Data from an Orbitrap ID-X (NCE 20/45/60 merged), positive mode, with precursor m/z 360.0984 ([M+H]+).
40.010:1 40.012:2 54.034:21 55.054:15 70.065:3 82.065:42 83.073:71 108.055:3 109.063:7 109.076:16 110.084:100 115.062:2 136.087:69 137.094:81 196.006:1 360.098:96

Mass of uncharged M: 359.0915
Which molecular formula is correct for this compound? C15H16F3N3O2S
Count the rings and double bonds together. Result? 8
Predicted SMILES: O=S(=O)(Nc1cnn2c1CCCC2)c1ccc(CC(F)(F)F)cc1
